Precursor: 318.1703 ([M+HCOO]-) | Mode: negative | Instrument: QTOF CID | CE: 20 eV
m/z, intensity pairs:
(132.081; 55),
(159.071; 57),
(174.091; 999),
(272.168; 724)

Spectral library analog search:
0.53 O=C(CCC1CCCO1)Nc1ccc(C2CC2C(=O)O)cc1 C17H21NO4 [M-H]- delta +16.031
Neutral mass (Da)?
273.1729
Molecular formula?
C17H23NO2
Fragmentation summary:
272.168 C17H22NO2-; 174.091 C11H12NO-; 159.071 C10H9NO-; 132.081 C9H10N-
Neutral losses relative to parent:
CH2O2 (formic acid from the adduct) to 272.168
What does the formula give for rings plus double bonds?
7
functional_groups:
amide, alcohol, benzene ring
Molecular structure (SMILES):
O=C(CC1(O)CCCCC1)NC1(c2ccccc2)CC1
Molecule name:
2-(1-hydroxycyclohexyl)-N-(1-phenylcyclopropyl)acetamide
